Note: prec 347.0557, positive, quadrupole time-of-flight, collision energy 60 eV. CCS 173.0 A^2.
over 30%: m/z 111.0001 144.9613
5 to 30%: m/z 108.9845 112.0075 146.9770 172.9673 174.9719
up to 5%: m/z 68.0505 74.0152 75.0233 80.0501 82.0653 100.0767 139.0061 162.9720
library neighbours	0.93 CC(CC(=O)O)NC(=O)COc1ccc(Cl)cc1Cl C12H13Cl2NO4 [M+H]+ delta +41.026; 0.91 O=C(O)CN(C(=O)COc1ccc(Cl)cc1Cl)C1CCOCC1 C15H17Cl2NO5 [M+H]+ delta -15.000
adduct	[M+H]+
neutral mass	346.0487
candidate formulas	C12H18Cl2F2N2OS (-0.2 ppm), C16H7ClN8 (+0.6 ppm), C14H16Cl2N2O4 (-0.8 ppm), C18H15FO2S2 (-3.8 ppm), C10H9ClF2N8O2 (-6.0 ppm); 125 CHNOPSFCl formulas within 10 ppm
formula	C14H16Cl2N2O4
fragments	174.9719 C7H5Cl2O+, 146.9770 C6H5Cl2+, 144.9613 C6H3Cl2+, 112.0075 C6H5Cl+, 111.0001 C6H4Cl+, 108.9845 C6H2Cl+, 80.0501 C5H6N+
groups	amide, methoxy, benzene ring, pyrrolidine, aryl chloride
smiles	c1(OCC(=O)N2CC(OC)CC2C(N)=O)ccc(Cl)c(Cl)c1
